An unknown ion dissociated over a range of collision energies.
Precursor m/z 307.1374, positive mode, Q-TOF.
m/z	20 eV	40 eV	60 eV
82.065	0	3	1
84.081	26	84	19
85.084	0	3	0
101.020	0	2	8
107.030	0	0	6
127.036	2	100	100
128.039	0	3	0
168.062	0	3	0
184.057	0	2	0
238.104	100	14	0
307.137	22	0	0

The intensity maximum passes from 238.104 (C13H14F2NO+) at low energy to 127.036 (C7H5F2+) at high energy.
Adduct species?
[M+H]+
Propose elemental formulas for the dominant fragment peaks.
238.104 C13H14F2NO+; 127.036 C7H5F2+; 84.081 C5H10N+
Elemental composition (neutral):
C15H16F2N4O
SMILES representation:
O=C(Cc1ccc(F)c(F)c1)N1CCC(n2ccnn2)CC1
